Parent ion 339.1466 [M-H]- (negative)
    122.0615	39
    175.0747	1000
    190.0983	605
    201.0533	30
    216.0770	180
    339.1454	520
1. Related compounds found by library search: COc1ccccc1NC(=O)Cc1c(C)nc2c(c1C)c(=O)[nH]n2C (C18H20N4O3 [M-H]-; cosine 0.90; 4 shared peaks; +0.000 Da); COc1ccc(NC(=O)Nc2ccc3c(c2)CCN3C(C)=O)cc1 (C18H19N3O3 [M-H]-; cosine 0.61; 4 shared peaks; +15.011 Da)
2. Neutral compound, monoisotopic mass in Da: 340.1535
3. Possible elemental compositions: C18H20N4O3 (+1.0 ppm), C15H26F2O4S (+5.6 ppm), C12H22F2N4O5 (-5.7 ppm), C16H30Cl2O3 (-9.8 ppm); 51 CHNOPSFCl formulas within 10 ppm
4. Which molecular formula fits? C18H20N4O3
5. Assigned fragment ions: 216.0770 C11H10N3O2-, 190.0983 C10H12N3O-, 122.0615 C7H8NO-
6. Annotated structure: COc1cccc(NC(=O)Cc2c(C)nc3c(c2C)c(=O)[nH]n3C)c1
7. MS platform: Bruker timsTOF Pro 2
8. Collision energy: stepped 20/40/60 eV
9. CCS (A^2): 190.2
